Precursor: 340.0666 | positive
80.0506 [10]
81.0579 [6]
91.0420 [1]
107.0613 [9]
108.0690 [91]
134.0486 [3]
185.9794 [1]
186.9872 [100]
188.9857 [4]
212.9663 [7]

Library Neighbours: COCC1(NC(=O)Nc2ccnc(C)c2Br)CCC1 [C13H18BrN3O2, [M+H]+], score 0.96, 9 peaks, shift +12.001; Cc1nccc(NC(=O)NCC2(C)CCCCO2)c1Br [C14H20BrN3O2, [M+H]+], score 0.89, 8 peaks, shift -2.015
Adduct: [M+H]+
Formula: C14H18BrN3O2
Fragments: 186.9872 C6H8BrN2+, 108.0690 C6H8N2+, 80.0506 C5H6N+
Groups: urea, pyridine, aryl bromide
Smiles: Cc1nccc(NC(=O)NC2CCOC2C2CC2)c1Br
Instrument: Bruker timsTOF Pro 2
Collision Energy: 60 eV
Ccs: 175.1
